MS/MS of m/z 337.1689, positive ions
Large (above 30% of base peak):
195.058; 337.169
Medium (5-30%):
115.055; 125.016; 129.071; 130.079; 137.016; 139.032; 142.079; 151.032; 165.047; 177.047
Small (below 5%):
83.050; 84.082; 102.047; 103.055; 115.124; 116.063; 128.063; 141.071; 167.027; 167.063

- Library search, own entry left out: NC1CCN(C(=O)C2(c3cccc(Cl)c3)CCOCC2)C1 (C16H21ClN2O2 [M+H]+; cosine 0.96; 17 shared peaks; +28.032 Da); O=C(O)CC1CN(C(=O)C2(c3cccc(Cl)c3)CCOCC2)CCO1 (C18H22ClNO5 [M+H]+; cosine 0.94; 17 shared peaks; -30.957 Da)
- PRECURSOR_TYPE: [M+H]+
- What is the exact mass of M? 336.1605
- Suggest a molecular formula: C18H25ClN2O2
- Write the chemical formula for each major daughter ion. 195.058 C11H12ClO+; 165.047 C10H10Cl+; 125.016 C7H6Cl+
- Calculate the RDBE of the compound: 7
- What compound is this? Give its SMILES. CNCC1CCN(C(=O)C2(c3cccc(Cl)c3)CCOCC2)C1
- State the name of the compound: ({1-[4-(3-chlorophenyl)oxane-4-carbonyl]pyrrolidin-3-yl}methyl)(methyl)amine
- Instrument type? Bruker timsTOF Pro 2
- Energy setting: stepped 20/40/60 eV
- CCS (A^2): 175.4
